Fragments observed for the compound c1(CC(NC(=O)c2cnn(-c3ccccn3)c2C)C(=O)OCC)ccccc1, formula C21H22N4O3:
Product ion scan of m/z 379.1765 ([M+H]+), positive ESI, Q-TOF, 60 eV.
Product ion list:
78.0342 (65, C5H4N+), 105.0449 (3), 117.0452 (2), 131.0610 (15), 145.0402 (42), 158.0713 (6, C9H8N3+), 186.0668 (100, C10H8N3O+)
Collision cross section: 192.2
